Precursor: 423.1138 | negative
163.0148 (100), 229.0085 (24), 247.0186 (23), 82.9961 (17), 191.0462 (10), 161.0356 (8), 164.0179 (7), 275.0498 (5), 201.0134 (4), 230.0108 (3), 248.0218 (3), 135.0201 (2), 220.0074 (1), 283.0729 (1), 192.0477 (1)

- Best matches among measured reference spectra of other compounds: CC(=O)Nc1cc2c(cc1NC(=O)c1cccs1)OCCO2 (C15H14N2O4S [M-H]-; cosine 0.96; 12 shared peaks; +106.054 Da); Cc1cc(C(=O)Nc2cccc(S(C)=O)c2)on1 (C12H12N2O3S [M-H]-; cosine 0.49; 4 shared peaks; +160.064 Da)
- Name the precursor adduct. [M-H]-
- MONOISOTOPIC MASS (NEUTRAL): 424.1205
- Candidate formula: C21H20N4O4S
- Report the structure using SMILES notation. C#CCCC1(CCC(=O)Nc2cc3c(cc2NC(=O)c2cccs2)OCCO3)N=N1
- Instrument: Bruker timsTOF Pro 2
- Which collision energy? 40 eV
- CCS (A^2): 202.5
